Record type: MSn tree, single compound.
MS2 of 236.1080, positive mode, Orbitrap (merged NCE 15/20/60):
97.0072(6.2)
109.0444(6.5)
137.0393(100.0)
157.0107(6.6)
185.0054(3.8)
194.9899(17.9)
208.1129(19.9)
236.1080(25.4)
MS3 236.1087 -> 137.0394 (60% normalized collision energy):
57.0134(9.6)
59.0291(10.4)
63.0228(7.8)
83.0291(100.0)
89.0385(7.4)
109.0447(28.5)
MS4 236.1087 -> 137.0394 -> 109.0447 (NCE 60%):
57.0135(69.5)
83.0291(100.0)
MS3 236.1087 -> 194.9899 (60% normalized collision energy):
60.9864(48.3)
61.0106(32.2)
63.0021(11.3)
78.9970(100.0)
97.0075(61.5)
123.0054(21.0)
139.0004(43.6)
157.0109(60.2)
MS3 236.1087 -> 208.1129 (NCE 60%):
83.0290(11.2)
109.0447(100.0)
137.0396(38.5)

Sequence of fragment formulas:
C13H15FNO2+ -(C5H9NO)-> C8H6FO+ -(CO)-> C7H6F+
C13H15FNO2+ -(CO)-> C12H15FNO+
ADDUCT: [M+H-H2O]+
FORMULA: C13H16FNO3
SMILES: Cc1cc(F)ccc1C(=O)NCC(C)(C)C(=O)O
